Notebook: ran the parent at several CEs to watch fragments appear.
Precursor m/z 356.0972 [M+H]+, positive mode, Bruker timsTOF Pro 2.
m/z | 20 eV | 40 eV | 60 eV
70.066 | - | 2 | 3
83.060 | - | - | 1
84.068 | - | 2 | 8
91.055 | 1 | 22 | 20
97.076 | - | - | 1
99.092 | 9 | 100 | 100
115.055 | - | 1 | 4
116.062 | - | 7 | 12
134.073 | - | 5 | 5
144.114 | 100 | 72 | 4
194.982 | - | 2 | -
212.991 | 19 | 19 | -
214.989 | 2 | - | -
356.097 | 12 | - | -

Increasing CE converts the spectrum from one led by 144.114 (C6H14N3O+) to one led by 99.092 (C5H11N2+).
1. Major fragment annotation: 212.991 C9H10BrO+, 144.114 C6H14N3O+, 116.062 C9H8+, 99.092 C5H11N2+
2. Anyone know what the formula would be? C15H22BrN3O2
3. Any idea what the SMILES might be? CC(CO)(c1ccc(Br)cc1)N1CCN(CC(N)=O)CC1
